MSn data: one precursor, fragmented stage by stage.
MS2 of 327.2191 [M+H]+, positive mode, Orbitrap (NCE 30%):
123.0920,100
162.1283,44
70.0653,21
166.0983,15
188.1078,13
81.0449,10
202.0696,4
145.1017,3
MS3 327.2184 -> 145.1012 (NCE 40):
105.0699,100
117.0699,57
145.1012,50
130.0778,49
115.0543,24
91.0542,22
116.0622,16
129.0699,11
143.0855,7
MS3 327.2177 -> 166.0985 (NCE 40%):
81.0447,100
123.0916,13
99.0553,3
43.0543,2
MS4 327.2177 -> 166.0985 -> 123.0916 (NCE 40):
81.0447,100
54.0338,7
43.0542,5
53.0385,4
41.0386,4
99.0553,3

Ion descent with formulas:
C19H27N4O+ -(C8H14N4O)-> C11H13+
C19H27N4O+ -(C11H15N)-> C8H12N3O+ -(CHNO)-> C7H11N2+
formula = C19H26N4O
smiles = CCc1ccc2c(c1)CCN(C(=O)NCc1ccn(C(C)C)n1)C2
